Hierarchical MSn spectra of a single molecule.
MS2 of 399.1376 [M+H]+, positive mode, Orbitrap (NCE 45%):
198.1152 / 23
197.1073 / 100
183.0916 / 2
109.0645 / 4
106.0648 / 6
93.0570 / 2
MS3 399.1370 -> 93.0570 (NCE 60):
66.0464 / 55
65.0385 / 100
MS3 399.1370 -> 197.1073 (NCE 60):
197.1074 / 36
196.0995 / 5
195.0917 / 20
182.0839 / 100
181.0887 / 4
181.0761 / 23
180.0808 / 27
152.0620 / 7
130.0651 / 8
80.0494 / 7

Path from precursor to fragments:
C21H23N2O4S+ -(C15H16NO4S)-> C6H7N+
C21H23N2O4S+ -(C8H10O4S)-> C13H13N2+
1. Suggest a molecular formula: C21H22N2O4S
2. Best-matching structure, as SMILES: COc1ccc(OC)c(S(=O)(=O)Nc2cccc(CCc3ccccn3)c2)c1
